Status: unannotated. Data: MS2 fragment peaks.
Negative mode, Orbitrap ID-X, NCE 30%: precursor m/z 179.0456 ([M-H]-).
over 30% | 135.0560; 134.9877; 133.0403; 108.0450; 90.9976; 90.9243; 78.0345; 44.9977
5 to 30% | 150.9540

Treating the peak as [M-H]- leaves a neutral of 179.0456 + 1.0073 = 180.0529 Da.
Searched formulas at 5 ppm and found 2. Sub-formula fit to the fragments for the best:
C6H10F2N2S -2.2 ppm, 10%
C8H8N2O3 -3.4 ppm, 64%
Under C8H8N2O3, m/z 135.0560 reads as C7H7N2O-; under C6H10F2N2S it has no valid formula.
Most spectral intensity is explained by C8H8N2O3; it sits at -3.4 ppm with RDBE 6.
Assigned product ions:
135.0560 C7H7N2O-, loss of carbon dioxide (CO2)
133.0403 C7H5N2O-, loss of formic acid (or H2O + CO) (CH2O2)
108.0450 C6H6NO-, loss of C2HNO2
78.0345 C5H4N-, loss of C3H3NO3
44.9977 CHO2-, loss of C7H6N2O
Spectrum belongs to Nicotinuric acid (C8H8N2O3); structure given as O=C(O)CNC(=O)c1cccnc1.
Predicted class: Organic acids and derivatives > Carboxylic acids and derivatives > Amino acids, peptides, and analogues
